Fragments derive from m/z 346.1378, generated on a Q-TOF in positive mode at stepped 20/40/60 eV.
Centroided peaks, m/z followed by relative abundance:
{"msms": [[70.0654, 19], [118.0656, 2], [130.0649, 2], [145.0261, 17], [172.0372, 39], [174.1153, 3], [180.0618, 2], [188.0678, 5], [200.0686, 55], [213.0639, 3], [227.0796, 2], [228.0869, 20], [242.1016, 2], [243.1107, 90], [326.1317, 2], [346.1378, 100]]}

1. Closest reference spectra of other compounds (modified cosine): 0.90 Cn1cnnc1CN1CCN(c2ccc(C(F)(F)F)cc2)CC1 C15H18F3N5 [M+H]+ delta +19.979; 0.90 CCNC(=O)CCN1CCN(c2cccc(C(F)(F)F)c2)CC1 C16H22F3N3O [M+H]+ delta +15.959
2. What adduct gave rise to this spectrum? [M+H]+
3. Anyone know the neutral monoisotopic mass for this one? 345.1300
4. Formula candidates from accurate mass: C11H28N3O3PS2 (-1.3 ppm), C15H18F3N3O3 (+1.4 ppm), C13H23F3NO4P (-3.3 ppm), C18H15N7O (-9.5 ppm), C13H20FN5O3S (+10.0 ppm); 67 CHNOPSFCl formulas within 10 ppm
5. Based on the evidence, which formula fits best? C15H18F3N3O3
6. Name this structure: 2-(2-{4-[4-(trifluoromethyl)phenyl]piperazin-1-yl}acetamido)acetic acid
7. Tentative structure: O=C(O)CNC(=O)CN1CCN(c2ccc(C(F)(F)F)cc2)CC1
